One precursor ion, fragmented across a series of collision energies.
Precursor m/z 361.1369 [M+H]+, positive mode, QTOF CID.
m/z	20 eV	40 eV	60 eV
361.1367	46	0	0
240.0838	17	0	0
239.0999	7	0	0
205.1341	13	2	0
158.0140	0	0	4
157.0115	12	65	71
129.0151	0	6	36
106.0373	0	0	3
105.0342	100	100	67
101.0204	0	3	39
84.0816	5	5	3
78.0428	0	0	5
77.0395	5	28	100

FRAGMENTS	240.0838 C12H12F2NO2+; 205.1341 C12H17N2O+; 157.0115 C7H3F2O2+; 129.0151 C6H3F2O+; 101.0204 C5H3F2+
FORMULA	C19H18F2N2O3
SMILES	O=C(NC1CCN(C(=O)c2cc(F)c(O)c(F)c2)CC1)c1ccccc1
